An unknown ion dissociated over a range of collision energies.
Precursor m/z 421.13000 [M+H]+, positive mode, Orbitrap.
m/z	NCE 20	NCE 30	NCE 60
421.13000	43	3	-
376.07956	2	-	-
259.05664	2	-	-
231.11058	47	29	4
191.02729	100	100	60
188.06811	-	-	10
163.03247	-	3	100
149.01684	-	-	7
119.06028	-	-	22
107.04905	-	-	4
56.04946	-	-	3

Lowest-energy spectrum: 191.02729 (C9H7N2OS+) on top. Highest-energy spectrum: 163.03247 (C8H7N2S+) on top.
Fragments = 231.11058 C11H14F3N2+, 191.02729 C9H7N2OS+, 188.06811 C9H9F3N+, 163.03247 C8H7N2S+, 119.06028 C7H7N2+
Formula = C20H19F3N4OS
Smiles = O=C(CSc1nc2ccccc2[nH]1)N1CCN(c2cccc(C(F)(F)F)c2)CC1
Name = 2-[(2-oxo-2-{4-[3-(trifluoromethyl)phenyl]-1-piperazinyl}ethyl)sulfanyl]-1H-benzimidazole
